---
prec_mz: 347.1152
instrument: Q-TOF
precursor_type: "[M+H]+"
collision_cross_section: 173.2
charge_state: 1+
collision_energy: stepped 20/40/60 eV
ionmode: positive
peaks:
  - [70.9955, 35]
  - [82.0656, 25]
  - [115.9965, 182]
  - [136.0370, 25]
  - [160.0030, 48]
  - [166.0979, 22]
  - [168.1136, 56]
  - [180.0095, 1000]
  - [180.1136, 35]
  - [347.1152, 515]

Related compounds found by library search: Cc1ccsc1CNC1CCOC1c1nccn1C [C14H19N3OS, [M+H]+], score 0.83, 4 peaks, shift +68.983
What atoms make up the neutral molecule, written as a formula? C14H17F3N4OS
Write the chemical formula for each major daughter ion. 180.1136 C9H14N3O+; 180.0095 C6H5F3NS+; 168.1136 C8H14N3O+; 160.0030 C6H4F2NS+
Known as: 4-(3-methyl-1,2,4-oxadiazol-5-yl)-1-{[2-(2,2,2-trifluoroethyl)-1,3-thiazol-5-yl]methyl}piperidine
Any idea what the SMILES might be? Cc1noc(C2CCN(Cc3cnc(CC(F)(F)F)s3)CC2)n1
